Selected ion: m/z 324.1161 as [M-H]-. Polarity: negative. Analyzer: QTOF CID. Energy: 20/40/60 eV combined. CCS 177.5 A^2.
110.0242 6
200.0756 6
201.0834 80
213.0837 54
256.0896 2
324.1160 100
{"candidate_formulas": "C20H20ClNO (+0.1 ppm), C12H21ClF5NO (+0.6 ppm), C18H16FN3O2 (+2.2 ppm), C21H15N3O (+5.7 ppm), C14H25Cl2NO3 (+6.9 ppm); 46 CHNOPSFCl formulas within 10 ppm", "formula": "C18H16FN3O2", "fragments": "213.0837 C13H10FN2-, 201.0834 C12H10FN2-, 200.0756 C12H9FN2-, 110.0242 C5H4NO2-", "name": "4-(2-fluorophenyl)-2-[1-(furan-2-carbonyl)pyrrolidin-2-yl]-1H-imidazole", "smiles": "O=C(c1ccco1)N1CCCC1c1nc(-c2ccccc2F)c[nH]1"}
